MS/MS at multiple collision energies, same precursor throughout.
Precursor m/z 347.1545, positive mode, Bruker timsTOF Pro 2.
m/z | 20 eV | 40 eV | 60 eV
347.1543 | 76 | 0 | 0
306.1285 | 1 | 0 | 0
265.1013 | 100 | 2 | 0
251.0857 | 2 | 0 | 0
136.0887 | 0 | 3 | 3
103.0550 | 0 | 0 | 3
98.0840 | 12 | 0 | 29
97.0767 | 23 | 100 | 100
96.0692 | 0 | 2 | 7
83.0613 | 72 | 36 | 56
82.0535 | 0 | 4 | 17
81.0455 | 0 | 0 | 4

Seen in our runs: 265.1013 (C13H17N2O2S+) tops the low-energy scan, 97.0767 (C5H9N2+) tops the high-energy scan.
1. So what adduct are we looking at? [M+H]+
2. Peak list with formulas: 265.1013 C13H17N2O2S+, 98.0840 C5H10N2+, 97.0767 C5H9N2+, 83.0613 C4H7N2+, 82.0535 C4H6N2+
3. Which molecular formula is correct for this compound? C17H22N4O2S
4. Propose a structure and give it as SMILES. C=Cc1ccc(S(=O)(=O)N2CCN(C)C(c3nccn3C)C2)cc1
